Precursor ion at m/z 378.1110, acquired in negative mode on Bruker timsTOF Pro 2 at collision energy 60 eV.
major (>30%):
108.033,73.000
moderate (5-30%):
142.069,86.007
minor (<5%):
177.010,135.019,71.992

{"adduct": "[M-H]-", "precursor_ion": "C15H19F3N3O3S-", "formula": "C15H20F3N3O3S", "rdbe": "6", "smiles": "CC1(C)CCN(C(=O)Nc2ccc(OCC(F)(F)F)nc2)CCS1=O"}
